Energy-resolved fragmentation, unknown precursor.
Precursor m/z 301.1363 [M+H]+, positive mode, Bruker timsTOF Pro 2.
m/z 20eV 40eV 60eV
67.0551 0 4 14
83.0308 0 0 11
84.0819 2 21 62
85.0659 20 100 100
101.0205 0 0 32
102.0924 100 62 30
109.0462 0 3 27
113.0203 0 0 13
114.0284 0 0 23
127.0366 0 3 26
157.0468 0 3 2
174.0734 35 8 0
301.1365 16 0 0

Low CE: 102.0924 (C5H12NO+) most intense. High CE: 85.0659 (C5H9O+) most intense.
{"fragments": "174.0734 C8H10F2NO+; 127.0366 C7H5F2+; 114.0284 C6H4F2+; 113.0203 C6H3F2+; 102.0924 C5H12NO+; 101.0205 C5H3F2+; 85.0659 C5H9O+; 84.0819 C5H10N+", "formula": "C14H18F2N2O3", "smiles": "c1(F)cc(F)ccc1OCCNC(=O)NCC1CCCO1", "name": "1-[2-(2,4-difluorophenoxy)ethyl]-3-[(oxolan-2-yl)methyl]urea"}
